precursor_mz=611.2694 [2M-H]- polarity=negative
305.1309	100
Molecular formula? C16H19FN2O3. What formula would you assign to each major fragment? 305.1309 C16H18FN2O3-. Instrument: Bruker timsTOF Pro 2. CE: 20 eV. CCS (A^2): 262.8.
